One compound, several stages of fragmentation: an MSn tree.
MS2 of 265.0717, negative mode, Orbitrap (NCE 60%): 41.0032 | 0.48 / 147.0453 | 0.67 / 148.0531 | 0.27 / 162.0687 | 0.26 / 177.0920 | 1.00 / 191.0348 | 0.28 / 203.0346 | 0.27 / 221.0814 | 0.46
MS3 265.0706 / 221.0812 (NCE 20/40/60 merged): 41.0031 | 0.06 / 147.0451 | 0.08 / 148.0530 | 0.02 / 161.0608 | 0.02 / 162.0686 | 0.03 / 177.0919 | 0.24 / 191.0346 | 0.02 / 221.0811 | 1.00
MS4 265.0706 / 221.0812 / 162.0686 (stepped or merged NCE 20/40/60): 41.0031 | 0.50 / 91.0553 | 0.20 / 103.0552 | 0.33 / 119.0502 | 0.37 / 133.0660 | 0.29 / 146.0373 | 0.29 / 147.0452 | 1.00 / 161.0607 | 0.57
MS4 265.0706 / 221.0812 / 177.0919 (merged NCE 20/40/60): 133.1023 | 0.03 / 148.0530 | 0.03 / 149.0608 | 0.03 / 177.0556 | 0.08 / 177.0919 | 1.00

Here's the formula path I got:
C13H13O6-, minus CO2 gives C12H13O4-, minus C2H3O2 gives C10H10O2-
C13H13O6-, minus CO2 gives C12H13O4-, minus CO2 gives C11H13O2-
Adduct: [M-H]-. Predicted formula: C13H14O6. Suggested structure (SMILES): Cc1c(O)c(C(=O)O)c(O)c2c1C(C)C(C)OC2=O. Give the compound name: Dihydrocitrinone.
